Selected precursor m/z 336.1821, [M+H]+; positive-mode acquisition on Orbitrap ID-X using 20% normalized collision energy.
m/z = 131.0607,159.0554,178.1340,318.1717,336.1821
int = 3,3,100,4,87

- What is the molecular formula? C19H21N5O
- Give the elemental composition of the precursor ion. C19H22N5O+
- Molecular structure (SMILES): [nH]1nc2ccccc2c1CC(=O)Nc1cc(C2CC3CCC2C3)[nH]n1
